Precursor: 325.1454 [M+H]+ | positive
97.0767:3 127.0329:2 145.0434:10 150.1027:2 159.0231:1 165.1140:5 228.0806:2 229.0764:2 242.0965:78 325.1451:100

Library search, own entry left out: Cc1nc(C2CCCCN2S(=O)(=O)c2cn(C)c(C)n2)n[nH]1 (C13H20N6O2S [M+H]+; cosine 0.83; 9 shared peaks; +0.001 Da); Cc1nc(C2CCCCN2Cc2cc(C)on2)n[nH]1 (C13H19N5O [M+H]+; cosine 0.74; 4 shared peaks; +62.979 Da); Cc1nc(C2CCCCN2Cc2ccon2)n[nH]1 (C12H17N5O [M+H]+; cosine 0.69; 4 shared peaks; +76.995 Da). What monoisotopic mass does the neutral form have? 324.1368. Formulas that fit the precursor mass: C10H18F6N4O (-1.1 ppm), C13H26ClN2O3P (+3.6 ppm), C13H20N6O2S (+3.9 ppm), C12H22ClFN4O3 (+5.2 ppm), C20H20O4 (+6.1 ppm); 44 CHNOPSFCl formulas within 10 ppm. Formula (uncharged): C13H20N6O2S. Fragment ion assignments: 242.0965 C10H16N3O2S+, 165.1140 C8H13N4+. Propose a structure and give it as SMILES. CCn1cnc(S(=O)(=O)N2CCCCC2c2n[nH]c(C)n2)c1. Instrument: Bruker timsTOF Pro 2. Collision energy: 20 eV.
